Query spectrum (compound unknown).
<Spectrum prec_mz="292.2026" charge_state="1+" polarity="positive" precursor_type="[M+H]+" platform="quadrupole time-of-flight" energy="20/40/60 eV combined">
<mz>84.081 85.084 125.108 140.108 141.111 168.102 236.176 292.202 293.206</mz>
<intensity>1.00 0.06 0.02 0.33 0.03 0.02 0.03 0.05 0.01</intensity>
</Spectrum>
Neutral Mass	291.1947
Precursor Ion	C16H26N3O2+
Fragments	236.176 C13H22N3O+; 140.108 C8H14NO+; 84.081 C5H10N+
Diagnostic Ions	84.081 = tetrahydropyridinium (piperidine type)
Formula	C16H25N3O2
Rdbe	6
Groups	amide; piperidine
Name	1-[2-(3-cyclohexyl-1,2,4-oxadiazol-5-yl)piperidin-1-yl]propan-1-one
Smiles	CCC(=O)N1CCCCC1c1nc(C2CCCCC2)no1
